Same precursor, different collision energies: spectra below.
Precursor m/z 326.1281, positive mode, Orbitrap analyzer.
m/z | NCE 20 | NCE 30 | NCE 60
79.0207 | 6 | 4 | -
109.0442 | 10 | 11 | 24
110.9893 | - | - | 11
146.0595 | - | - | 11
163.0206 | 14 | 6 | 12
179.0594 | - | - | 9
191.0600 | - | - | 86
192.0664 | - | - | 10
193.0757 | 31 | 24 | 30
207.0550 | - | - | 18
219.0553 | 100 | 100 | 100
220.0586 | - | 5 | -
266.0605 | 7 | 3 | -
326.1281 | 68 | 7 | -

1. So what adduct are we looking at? [M+H]+
2. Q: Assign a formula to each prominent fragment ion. 219.0553 C14H7N2O+, 207.0550 C13H7N2O+, 193.0757 C13H9N2+, 191.0600 C13H7N2+
3. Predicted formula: C21H15N3O
4. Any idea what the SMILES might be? Cc1ccccc1NC(=O)c1cc(C#N)c2c3ccccc3ccn12
